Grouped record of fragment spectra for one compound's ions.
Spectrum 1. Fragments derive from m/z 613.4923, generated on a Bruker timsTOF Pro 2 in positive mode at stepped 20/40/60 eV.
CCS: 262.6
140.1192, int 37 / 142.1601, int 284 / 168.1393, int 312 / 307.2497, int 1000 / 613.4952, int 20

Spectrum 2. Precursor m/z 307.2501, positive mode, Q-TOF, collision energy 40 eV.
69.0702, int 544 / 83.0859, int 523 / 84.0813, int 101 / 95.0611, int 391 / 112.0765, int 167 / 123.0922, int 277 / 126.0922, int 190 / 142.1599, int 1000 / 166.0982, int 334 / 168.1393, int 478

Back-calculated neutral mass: 306.2425 from 613.4923 as [2M+H]+; 306.2428 from 307.2501 as [M+H]+.
FORMULA	C17H30N4O
FRAGMENTS	from the [2M+H]+ precursor, 307.2497 C17H31N4O+, 168.1393 C10H18NO+, 142.1601 C9H20N+, 140.1192 C7H14N3+
SMILES	Cc1[nH]ncc1CCCNC(=O)N1CCCC1CC(C)(C)C
